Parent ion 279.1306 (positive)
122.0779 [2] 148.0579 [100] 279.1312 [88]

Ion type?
[M+H-NH3]+
Based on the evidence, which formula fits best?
C15H19F2N3O
Tentative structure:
NC1c2ccccc2CC1NC(=O)N1CCC(F)(F)CC1
What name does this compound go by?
N-[(1R,2R)-1-amino-2,3-dihydro-1H-inden-2-yl]-4,4-difluoropiperidine-1-carboxamide
MS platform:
Bruker timsTOF Pro 2
Energy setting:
20 eV
Collision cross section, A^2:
171.7
